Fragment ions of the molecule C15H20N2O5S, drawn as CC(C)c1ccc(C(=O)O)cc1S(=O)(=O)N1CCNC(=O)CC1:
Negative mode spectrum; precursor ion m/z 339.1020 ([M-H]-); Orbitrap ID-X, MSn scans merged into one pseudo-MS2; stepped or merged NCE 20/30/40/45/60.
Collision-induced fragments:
peaks = [(41.9983, 7, "CNO-"), (58.0296, 19, "C2H4NO-"), (61.9705, 10, "NOS-"), (63.9623, 7, "O2S-"), (77.9655, 4, "NO2S-"), (78.9733, 37, "HNO2S-"), (79.9811, 14, "H2NO2S-"), (113.0719, 28, "C5H9N2O-"), (177.0333, 8, "C5H9N2O3S-"), (198.0593, 100, "C9H12NO2S-"), (295.1117, 49, "C14H19N2O3S-"), (339.1013, 38, "C15H19N2O5S-")]
